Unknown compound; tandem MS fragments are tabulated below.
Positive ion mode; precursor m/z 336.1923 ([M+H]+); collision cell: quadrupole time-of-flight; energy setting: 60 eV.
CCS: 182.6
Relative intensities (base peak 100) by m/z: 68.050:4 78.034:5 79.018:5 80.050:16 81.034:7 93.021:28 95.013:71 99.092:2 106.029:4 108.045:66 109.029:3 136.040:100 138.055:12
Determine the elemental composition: C17H25N3O4. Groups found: amide, methoxy, carbamate, pyridine. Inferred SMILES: COc1ccc(C(=O)N2CCCN(C(=O)OCC(C)C)CC2)cn1.
